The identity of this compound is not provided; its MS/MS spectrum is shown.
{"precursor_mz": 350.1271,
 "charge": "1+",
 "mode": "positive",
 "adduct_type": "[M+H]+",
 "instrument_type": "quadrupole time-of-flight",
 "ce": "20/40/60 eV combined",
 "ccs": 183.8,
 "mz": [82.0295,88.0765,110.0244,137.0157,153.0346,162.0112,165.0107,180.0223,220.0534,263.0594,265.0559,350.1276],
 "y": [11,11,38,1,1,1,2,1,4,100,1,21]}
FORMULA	C17H20ClN3O3
SMILES	Cc1cc(C(=O)NCC(c2cccc(Cl)c2)N2CCOCC2)on1
